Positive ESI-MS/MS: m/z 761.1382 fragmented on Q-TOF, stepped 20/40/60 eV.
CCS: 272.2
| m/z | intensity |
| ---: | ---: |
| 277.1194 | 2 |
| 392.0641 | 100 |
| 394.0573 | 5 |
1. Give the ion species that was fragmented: [2M+Na]+
2. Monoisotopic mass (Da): 369.0736
3. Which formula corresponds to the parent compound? C16H20ClN3OS2
4. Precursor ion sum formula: C32H40Cl2N6NaO2S4+
